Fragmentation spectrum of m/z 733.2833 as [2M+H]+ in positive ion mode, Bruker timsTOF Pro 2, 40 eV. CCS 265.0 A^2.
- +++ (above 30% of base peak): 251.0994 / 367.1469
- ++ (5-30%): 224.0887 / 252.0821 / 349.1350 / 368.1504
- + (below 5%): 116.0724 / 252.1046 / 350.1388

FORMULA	C18H20F2N2O4
SMILES	O=C(NCC1(C(=O)O)CC1)C1CCN(C(=O)c2ccc(F)cc2F)CC1
